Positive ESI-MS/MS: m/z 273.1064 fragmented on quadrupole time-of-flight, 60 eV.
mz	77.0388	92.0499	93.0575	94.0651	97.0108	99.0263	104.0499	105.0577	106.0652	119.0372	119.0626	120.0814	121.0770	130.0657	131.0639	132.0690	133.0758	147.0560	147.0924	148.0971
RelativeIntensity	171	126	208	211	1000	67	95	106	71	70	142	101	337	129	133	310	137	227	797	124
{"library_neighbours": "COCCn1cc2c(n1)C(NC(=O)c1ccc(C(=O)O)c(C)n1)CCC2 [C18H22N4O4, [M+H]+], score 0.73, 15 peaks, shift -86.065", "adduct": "[M+H]+", "candidate_formulas": "C15H16N2OS (+2.9 ppm), C14H18ClFO2 (+4.4 ppm), C8H13FN8S (+8.6 ppm); 29 CHNOPSFCl formulas within 10 ppm", "formula": "C15H16N2OS", "diagnostic_ions": "77.0388 = phenyl", "smiles": "O=C(Cc1cccs1)Nc1ccc2c(c1)CCCN2", "name": "N-(1,2,3,4-tetrahydroquinolin-6-yl)-2-(thiophen-2-yl)acetamide"}
